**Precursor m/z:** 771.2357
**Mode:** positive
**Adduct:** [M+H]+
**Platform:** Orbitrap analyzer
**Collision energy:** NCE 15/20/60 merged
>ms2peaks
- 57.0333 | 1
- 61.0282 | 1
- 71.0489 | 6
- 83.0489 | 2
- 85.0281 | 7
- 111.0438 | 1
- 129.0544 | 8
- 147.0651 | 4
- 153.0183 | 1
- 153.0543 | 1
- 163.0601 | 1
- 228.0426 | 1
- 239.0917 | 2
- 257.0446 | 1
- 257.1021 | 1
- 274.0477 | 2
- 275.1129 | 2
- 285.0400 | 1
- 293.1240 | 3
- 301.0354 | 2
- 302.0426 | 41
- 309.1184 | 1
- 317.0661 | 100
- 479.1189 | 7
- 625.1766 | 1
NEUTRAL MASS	770.2269
FORMULA	C34H42O20
FRAGMENTS	479.1189 C22H23O12+, 317.0661 C16H13O7+, 302.0426 C15H10O7+, 147.0651 C6H11O4+, 129.0544 C6H9O3+, 85.0281 C4H5O2+, 71.0489 C4H7O+
RDBE	14
GROUPS	phenol; alcohol; methoxy; glycoside; benzene ring
SMILES	COc1c(O)cc2oc(-c3ccc(O)cc3)c(OC3OC(COC4OC(C)C(O)C(O)C4O)C(O)C(O)C3OC3OC(C)C(O)C(O)C3O)c(=O)c2c1O
